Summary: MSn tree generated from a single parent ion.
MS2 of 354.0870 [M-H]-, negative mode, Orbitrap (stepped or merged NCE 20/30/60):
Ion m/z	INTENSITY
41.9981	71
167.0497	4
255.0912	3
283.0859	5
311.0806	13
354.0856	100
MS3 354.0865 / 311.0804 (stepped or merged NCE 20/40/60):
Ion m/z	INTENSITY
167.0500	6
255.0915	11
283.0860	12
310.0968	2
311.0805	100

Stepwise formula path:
C21H12N3O3-, minus CHNO gives C20H11N2O2-
FORMULA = C21H13N3O3
CLASS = Benzodiazines
SMILES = c12nc3ccccc3c(=O)n1-c1c(O)cccc1C(=O)Nc1ccccc1-2
